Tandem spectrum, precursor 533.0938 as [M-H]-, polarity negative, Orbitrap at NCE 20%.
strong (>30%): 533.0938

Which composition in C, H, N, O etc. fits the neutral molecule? C25H23IN6
